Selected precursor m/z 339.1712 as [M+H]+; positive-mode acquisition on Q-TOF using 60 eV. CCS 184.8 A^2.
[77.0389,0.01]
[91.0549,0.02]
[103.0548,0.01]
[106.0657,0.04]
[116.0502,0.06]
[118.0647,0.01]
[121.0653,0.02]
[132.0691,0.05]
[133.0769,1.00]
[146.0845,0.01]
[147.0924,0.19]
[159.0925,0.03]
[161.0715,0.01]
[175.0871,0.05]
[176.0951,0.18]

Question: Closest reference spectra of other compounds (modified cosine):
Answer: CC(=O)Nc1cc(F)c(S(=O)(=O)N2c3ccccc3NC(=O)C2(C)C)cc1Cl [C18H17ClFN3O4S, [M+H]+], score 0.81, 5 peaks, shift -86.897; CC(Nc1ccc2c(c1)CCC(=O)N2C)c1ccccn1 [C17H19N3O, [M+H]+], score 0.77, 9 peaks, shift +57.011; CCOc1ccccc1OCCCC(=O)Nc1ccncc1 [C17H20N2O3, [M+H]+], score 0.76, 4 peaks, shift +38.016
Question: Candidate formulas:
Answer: C11H24FN6O3P (+2.3 ppm), C20H22N2O3 (+2.6 ppm), C12H26N4O5S (+4.5 ppm), C15H20F2N6O (-8.1 ppm); 45 CHNOPSFCl formulas within 10 ppm
Question: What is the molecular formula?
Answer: C20H22N2O3
Question: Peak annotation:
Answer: 176.0951 C10H12N2O+; 175.0871 C10H11N2O+; 147.0924 C9H11N2+; 133.0769 C8H9N2+; 116.0502 C8H6N+
Question: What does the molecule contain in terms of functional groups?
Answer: ester; lactam; methoxy; aniline nitrogen; benzene ring
Question: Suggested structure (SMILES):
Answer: COC(=O)C(Cc1ccccc1)Nc1ccc2c(c1)CCC(=O)N2C
